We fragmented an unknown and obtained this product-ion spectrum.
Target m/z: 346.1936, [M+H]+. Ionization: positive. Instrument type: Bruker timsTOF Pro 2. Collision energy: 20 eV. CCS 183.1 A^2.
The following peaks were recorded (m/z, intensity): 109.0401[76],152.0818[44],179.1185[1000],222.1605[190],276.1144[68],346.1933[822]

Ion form [M+H]+; neutral M computed as 346.1936 - 1.0073 = 345.1863.
formula_candidates=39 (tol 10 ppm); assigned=C19H24FN3O2; error=+3.1 ppm; rdbe=9
Peak-by-peak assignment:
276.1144 C14H15FN3O2+, loss of C5H10
222.1605 C12H20N3O+, loss of C7H5FO
152.0818 C7H10N3O+, loss of C12H15FO
109.0401 C5H5N2O+, loss of C14H20FNO
The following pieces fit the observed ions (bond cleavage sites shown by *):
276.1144 *n1nc(C(=O)N2CCOc3ccc(F)cc3C2)cc1C
109.0401 *C(=O)c1cc(C)n(*)n1
These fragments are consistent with 7-fluoro-4-[5-methyl-1-(pentan-3-yl)-1H-pyrazole-3-carbonyl]-2,3,4,5-tetrahydro-1,4-benzoxazepine, C19H24FN3O2 (CCC(CC)n1nc(C(=O)N2CCOc3ccc(F)cc3C2)cc1C).
